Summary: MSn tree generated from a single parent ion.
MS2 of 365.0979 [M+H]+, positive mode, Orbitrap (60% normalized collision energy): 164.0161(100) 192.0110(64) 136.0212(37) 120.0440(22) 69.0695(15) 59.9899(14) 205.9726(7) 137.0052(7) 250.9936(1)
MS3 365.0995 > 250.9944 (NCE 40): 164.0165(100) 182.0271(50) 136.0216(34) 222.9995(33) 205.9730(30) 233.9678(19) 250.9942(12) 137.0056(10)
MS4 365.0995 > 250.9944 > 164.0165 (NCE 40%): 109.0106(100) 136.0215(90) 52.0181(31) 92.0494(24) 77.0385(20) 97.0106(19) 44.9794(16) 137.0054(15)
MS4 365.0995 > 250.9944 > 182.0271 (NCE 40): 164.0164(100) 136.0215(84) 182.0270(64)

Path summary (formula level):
C17H21N2O3S2+ -(C7H14O)-> C10H7N2O2S2+ -(C2HNOS)-> C8H6NOS+
What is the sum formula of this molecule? C17H20N2O3S2
Predicted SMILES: CCOC(=O)c1c(-c2ccco2)csc1NC(=S)NC1CCCC1
